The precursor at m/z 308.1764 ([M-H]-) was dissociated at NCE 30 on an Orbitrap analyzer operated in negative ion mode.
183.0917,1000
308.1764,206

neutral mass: 309.1841
candidate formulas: C11H27N5O3S (+0.7 ppm), C19H23N3O (-1.4 ppm), C11H25ClFN7 (-2.3 ppm), C14H23F4N3 (+2.8 ppm), C12H20FN9 (+3.6 ppm); 6 CHNOPSFCl formulas within 5 ppm
formula: C19H23N3O
smiles: O=C(Nc1ccc(Nc2ccccc2)cc1)NC1CCCCC1
name: N-(4-anilinophenyl)-N'-cyclohexylurea
